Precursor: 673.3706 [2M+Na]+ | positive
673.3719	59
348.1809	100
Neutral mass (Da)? 325.1903. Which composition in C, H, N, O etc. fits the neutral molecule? C18H23N5O. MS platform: Bruker timsTOF Pro 2. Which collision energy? 20 eV. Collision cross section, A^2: 247.7.
